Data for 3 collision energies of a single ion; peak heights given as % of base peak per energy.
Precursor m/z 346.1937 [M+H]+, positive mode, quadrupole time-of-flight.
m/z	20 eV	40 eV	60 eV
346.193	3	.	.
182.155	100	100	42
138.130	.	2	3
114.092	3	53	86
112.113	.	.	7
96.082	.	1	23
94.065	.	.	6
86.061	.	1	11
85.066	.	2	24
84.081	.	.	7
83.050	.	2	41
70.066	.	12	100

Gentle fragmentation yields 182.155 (C11H20NO+) as the main ion, while stronger fragmentation makes 70.066 (C4H8N+) the main ion.
FORMULA: C19H24FN3O2
SMILES: O1CCCC1CN(Cc1nc(-c2ccccc2F)no1)C1CCCC1
